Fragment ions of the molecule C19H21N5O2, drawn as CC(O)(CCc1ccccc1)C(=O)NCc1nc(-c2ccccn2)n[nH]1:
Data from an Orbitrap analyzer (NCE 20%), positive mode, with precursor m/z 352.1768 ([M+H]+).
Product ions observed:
+++ (> 30 %): 176.093 [C8H10N5+] 352.176 [C19H22N5O2+] | ++ (5–30 %): 121.065 159.066 [C8H7N4+] 334.166 [C19H20N5O+] | + (≤ 5 %): 91.054 [C7H7+] 131.085 [C10H11+] 149.096 [C10H13O+] 186.077 [C9H8N5+] 202.073 [C9H8N5O+]
